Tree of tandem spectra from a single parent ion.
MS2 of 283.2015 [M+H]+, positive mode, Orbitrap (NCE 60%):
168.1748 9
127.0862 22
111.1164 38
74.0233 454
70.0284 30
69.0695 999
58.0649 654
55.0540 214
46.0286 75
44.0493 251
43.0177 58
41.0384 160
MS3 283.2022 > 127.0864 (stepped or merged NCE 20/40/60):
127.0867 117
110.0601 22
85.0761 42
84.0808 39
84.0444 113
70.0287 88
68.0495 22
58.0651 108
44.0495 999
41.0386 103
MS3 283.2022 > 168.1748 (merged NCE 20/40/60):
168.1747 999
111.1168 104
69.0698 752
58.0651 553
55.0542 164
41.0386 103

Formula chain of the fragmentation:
C15H27N2O3+ -(C9H16O2)-> C6H11N2O+
C15H27N2O3+ -(C4H5NO3)-> C11H22N+
Q: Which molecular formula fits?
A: C15H26N2O3
Q: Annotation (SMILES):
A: CCC1CCC(N(C(=O)CC(N)C(=O)O)C2CC2)CC1
